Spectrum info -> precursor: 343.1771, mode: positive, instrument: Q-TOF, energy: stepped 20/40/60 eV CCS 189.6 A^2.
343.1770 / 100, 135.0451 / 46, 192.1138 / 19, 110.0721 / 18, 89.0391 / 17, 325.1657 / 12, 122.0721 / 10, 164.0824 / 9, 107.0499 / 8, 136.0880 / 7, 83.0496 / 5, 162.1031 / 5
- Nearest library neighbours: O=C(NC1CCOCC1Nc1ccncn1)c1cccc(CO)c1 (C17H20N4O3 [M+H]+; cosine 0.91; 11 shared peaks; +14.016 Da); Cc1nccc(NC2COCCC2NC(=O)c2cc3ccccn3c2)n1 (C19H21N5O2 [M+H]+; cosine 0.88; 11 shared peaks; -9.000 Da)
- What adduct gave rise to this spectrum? [M+H]+
- Assigned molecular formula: C18H22N4O3
- Which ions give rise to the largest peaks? 325.1657 C18H21N4O2+, 192.1138 C10H14N3O+, 164.0824 C8H10N3O+, 135.0451 C8H7O2+, 122.0721 C6H8N3+, 110.0721 C5H8N3+, 107.0499 C7H7O+, 89.0391 C7H5+
- Neutral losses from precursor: H2O (water) to 325.1657
- Elucidated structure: Cc1nccc(NC2COCCC2NC(=O)c2ccc(CO)cc2)n1
- Name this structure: 4-(hydroxymethyl)-N-[(3S,4S)-3-[(2-methylpyrimidin-4-yl)amino]oxan-4-yl]benzamide
